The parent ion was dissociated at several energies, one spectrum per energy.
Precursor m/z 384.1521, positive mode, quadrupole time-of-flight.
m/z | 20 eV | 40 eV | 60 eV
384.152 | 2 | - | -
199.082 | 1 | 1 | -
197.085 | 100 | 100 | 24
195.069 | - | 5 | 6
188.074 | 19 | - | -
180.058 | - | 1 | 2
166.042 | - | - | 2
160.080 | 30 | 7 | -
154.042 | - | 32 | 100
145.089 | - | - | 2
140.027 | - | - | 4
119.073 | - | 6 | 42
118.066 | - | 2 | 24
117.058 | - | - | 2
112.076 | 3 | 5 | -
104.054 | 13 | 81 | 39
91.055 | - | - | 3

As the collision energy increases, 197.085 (C10H14ClN2+) gives way to 154.042 (C8H9ClN+) as the dominant ion.
adduct	[M+H]+
fragments	197.085 C10H14ClN2+; 188.074 C8H14NO2S+; 160.080 C7H14NOS+; 154.042 C8H9ClN+; 119.073 C8H9N+; 118.066 C8H8N+; 104.054 C4H10NS+
formula	C18H26ClN3O2S
smiles	CCC(=O)NC(CCSC)C(=O)N1CCN(c2cccc(Cl)c2)CC1
